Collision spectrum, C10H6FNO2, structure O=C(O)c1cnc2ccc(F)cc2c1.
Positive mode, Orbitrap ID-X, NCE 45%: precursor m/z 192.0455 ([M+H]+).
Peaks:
W, <5% at m/z 121.0449.
M, 5-30% at m/z 128.0495.
S, >30% at m/z 164.0507,148.0558,192.0457,146.0401.
